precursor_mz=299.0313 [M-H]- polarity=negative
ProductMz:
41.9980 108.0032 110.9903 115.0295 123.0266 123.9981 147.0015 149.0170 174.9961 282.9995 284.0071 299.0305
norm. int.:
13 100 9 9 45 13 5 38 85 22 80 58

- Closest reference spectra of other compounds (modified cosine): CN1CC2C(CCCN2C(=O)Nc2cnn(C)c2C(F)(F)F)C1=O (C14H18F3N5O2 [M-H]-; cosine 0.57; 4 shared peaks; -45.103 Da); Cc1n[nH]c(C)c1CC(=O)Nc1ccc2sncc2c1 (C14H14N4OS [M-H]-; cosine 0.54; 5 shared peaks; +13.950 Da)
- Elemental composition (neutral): C15H12N2OS2
- Assign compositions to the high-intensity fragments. 284.0071 C14H8N2OS2-; 174.9961 C8H3N2OS-; 149.0170 C7H5N2S-; 123.0266 C7H7S-; 108.0032 C6H4S-
- In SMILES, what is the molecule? CSc1cccc(C(=O)Nc2ccc3scnc3c2)c1
- Instrument: Orbitrap ID-X
- CE: NCE 45%
